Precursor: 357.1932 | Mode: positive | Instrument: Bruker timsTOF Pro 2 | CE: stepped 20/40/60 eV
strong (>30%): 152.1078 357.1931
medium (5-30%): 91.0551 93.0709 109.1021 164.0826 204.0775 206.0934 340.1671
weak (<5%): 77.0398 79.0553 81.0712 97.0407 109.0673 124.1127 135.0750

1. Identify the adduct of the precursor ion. [M+H]+
2. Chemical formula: C19H24N4O3
3. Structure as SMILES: N1C2CCC1CC(CC(=O)Nc1ccc(OCc3noc(C)n3)cc1)C2
